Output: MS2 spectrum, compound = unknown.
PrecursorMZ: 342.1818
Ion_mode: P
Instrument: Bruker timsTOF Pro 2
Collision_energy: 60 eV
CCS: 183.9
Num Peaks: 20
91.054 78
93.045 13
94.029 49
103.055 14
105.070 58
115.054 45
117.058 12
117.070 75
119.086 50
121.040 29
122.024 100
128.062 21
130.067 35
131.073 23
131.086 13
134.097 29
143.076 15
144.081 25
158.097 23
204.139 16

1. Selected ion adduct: [M+H]+
2. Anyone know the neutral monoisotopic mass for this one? 341.1739
3. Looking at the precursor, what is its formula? C19H24N3O3+
4. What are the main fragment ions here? 122.024 C6H4NO2+, 119.086 C9H11+, 117.070 C9H9+, 105.070 C8H9+, 91.054 C7H7+
5. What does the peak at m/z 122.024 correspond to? C6H4NO2+
6. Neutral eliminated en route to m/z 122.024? C13H20N2O
7. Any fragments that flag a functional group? 91.054 = benzyl/tropylium
8. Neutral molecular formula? C19H23N3O3
9. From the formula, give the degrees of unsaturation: 10
10. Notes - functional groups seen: amide, phenol, tertiary amine, benzene ring, pyridine, morpholine
11. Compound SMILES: Cc1ccc(C(CN2CCOCC2)NC(=O)c2cccnc2O)cc1
